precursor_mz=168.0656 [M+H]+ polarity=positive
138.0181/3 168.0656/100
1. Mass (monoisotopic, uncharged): 167.0582
2. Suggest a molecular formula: C8H9NO3
3. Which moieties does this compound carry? carboxylic acid
4. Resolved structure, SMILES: Cc1oc(C2CC2)nc1C(=O)O
5. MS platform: Orbitrap ID-X
6. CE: 15% (normalized)
